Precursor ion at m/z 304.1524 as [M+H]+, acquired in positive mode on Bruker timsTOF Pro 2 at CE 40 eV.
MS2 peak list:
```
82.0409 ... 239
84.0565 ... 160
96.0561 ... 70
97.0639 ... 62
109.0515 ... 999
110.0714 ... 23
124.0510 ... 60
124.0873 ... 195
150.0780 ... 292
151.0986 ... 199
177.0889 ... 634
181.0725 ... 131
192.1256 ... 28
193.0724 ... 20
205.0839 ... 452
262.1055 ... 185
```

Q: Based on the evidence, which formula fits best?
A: C13H17N7O2
Q: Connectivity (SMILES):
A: CCCn1ncnc1Cn1cnc2c1c(=O)n(C)c(=O)n2C
